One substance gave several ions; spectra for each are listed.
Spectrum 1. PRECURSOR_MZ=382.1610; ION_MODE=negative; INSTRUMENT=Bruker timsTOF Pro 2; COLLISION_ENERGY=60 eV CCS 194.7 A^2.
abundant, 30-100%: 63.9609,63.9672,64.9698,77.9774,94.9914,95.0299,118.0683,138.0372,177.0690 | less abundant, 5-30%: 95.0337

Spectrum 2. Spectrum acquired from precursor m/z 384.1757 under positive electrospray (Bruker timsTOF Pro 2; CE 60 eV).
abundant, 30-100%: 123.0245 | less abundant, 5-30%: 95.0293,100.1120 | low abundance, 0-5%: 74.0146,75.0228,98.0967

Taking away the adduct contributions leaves 383.1683 from 382.1610 as [M-H]-; 383.1684 from 384.1757 as [M+H]+.
{"formula": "C18H26FN3O3S", "fragments": "from the [M-H]- precursor, 95.0299 C6H4F-, 94.9914 H3N2O2S-, 77.9774 CH2O2S-, 64.9698 HO2S-, 63.9609 O2S-", "smiles": "CC1CCCCN1S(=O)(=O)NC1CCN(C(=O)c2ccccc2F)CC1"}
